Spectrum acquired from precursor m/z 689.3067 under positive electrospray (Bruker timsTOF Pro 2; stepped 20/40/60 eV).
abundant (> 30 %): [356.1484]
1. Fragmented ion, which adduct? [2M+Na]+
2. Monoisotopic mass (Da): 333.1590
3. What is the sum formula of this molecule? C19H19N5O
4. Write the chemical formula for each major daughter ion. 356.1484 C19H19N5NaO+
